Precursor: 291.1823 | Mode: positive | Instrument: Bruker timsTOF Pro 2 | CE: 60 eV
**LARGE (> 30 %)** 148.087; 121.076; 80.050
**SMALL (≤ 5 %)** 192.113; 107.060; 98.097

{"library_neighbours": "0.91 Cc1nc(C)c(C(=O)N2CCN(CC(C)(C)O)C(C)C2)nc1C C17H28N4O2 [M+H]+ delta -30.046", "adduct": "[M+H]+", "formula": "C15H22N4O2", "fragments": "148.087 C8H10N3+, 121.076 C7H9N2+, 80.050 C5H6N+", "groups": "amide, lactam, piperazine", "smiles": "Cc1nc(C)c(C(=O)N2CCNC(=O)C2C(C)C)nc1C"}
